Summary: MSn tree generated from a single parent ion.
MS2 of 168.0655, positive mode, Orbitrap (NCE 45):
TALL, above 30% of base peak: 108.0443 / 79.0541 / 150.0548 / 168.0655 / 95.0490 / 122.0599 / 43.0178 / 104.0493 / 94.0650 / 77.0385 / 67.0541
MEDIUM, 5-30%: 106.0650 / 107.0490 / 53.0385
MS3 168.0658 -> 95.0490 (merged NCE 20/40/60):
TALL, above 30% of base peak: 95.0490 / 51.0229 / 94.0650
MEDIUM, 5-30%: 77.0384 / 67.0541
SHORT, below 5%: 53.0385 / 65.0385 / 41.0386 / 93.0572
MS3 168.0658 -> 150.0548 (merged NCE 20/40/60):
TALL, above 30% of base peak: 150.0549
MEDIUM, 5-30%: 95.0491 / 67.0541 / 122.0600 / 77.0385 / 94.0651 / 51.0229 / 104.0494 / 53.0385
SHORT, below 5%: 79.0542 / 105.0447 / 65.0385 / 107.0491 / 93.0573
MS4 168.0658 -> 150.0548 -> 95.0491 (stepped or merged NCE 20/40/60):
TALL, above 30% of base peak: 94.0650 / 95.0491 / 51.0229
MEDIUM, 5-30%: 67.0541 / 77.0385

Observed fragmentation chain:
C8H10NO3+ -(H2O)-> C8H8NO2+ -(C2HNO)-> C6H7O+
1. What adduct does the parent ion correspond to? [M+H]+
2. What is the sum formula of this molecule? C8H9NO3
3. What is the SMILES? Cc1cc(=O)[nH]c(C)c1C(=O)O
